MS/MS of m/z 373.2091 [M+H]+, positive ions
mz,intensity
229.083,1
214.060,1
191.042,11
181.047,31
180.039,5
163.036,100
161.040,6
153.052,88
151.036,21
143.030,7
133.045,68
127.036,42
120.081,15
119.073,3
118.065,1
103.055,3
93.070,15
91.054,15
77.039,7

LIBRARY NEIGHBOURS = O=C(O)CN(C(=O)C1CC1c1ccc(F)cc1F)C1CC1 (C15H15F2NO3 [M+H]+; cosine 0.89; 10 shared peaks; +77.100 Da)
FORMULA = C22H26F2N2O
DIAGNOSTIC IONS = 91.054 = benzyl/tropylium, 77.039 = phenyl
SMILES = CC(C)N(C)Cc1ccc(CNC(=O)C2CC2c2ccc(F)cc2F)cc1
INSTRUMENT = Bruker timsTOF Pro 2
COLLISION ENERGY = 60 eV
CCS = 197.4
